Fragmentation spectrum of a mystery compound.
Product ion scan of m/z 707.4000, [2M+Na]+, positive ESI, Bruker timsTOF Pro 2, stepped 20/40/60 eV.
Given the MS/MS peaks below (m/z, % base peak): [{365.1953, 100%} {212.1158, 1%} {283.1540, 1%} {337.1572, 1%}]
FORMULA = C19H26N4O2
NAME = 2-(cyclobutylformamido)-N-[2-(1-ethyl-1H-1,3-benzodiazol-2-yl)ethyl]propanamide
SMILES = CCn1c(CCNC(=O)C(C)NC(=O)C2CCC2)nc2ccccc21
